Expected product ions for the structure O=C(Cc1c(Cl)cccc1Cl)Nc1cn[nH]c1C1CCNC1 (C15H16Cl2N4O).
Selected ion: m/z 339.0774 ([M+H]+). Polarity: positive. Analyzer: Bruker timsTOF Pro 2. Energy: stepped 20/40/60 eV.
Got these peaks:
strong (>30%): 158.977 [C7H5Cl2+] 339.078 [C15H17Cl2N4O+]
medium (5-30%): 124.087 [C6H10N3+] 153.114 [C7H13N4+] 310.052 [C14H14Cl2N3O+] 321.067 [C15H15Cl2N4+]
weak (<5%): 97.076 107.061 [C6H7N2+] 119.061 [C7H7N2+] 123.000 [C7H4Cl+] 136.087 [C7H10N3+] 161.083 [C8H9N4+]
